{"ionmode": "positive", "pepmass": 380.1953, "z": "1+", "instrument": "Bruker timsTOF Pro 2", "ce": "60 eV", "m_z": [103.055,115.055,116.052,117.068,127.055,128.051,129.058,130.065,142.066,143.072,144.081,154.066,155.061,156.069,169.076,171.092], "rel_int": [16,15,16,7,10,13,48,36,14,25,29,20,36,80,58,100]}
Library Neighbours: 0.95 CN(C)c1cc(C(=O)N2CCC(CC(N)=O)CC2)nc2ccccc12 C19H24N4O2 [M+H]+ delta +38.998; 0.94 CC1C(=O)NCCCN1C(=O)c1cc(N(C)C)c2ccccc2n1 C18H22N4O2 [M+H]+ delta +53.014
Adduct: [M+H]+
Candidate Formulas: C15H30N3O6P (+2.1 ppm), C20H24F3N3O (+2.3 ppm), C15H27F2N5O2S (+7.0 ppm); 58 CHNOPSFCl formulas within 10 ppm
Formula: C20H24F3N3O
Fragments: 171.092 C11H11N2+; 169.076 C11H9N2+; 156.069 C10H8N2+; 130.065 C9H8N+; 129.058 C9H7N+
Rdbe: 9
Groups: amide, benzene ring, pyridine, trifluoromethyl
Smiles: CN(C)c1cc(C(=O)N(C)C2CCCCC2C(F)(F)F)nc2ccccc12
